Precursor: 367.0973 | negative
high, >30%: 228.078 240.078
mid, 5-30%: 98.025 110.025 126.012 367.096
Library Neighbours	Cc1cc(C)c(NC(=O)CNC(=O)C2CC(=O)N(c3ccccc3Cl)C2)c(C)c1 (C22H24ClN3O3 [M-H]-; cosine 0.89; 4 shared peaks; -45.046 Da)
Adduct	[M-H]-
Neutral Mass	368.1040
Formula	C19H17ClN4O2
Fragments	240.078 C13H10N3O2-, 228.078 C12H10N3O2-, 126.012 C6H5ClN-, 110.025 C5H4NO2-, 98.025 C4H4NO2-
Groups	amide; lactam; benzene ring; imidazole; aryl chloride
Smiles	c1cc(Cl)ccc1N1CC(C(=O)NCc2nc3ccccc3[nH]2)CC1=O
Instrument	Bruker timsTOF Pro 2
Collision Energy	20 eV
Ccs	194.9
